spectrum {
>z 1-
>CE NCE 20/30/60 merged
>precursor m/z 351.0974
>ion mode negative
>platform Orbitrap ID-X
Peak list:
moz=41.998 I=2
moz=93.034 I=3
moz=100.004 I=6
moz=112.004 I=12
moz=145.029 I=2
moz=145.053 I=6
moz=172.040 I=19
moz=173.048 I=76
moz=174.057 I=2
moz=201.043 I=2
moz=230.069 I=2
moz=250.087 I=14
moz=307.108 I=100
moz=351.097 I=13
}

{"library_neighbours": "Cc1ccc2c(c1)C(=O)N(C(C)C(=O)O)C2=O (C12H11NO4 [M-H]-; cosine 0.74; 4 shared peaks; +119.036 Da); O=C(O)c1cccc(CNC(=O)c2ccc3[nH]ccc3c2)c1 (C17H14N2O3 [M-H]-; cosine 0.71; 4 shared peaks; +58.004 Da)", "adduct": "[M-H]-", "candidate_formulas": "C14H25ClN2O2S2 (+0.2 ppm), C19H16N2O5 (-3.5 ppm), C10H18F2N8S2 (-4.9 ppm); 52 CHNOPSFCl formulas within 5 ppm", "formula": "C19H16N2O5", "precursor_ion": "C19H15N2O5-", "neutral_losses": "CO2 (carbon dioxide) to 307.108", "rdbe": "13", "smiles": "Cc1nc(C(=O)NCC(=O)O)c(O)c2ccc(Oc3ccccc3)cc12", "name": "Roxadustat"}
